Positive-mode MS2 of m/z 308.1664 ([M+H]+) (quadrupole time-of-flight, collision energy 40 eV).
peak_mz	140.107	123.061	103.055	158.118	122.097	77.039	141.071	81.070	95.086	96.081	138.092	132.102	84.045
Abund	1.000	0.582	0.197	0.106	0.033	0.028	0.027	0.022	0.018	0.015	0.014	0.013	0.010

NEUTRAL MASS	307.1584
PRECURSOR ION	C17H23FNO3+
DIAGNOSTIC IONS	77.039 = phenyl
FORMULA	C17H22FNO3
SMILES	CC(C(=O)N1CCCCC1CCC(=O)O)c1cccc(F)c1
